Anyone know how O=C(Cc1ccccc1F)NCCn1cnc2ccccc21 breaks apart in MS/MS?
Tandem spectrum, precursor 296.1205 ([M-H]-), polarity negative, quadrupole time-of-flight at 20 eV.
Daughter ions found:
dominant, >30%	117.0453 [C7H5N2-] / 276.1146 [C17H14N3O-]
intermediate, 5-30%	109.0452 [C7H6F-] / 132.0441 [C8H6NO-]
Ion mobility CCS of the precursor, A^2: 182.7
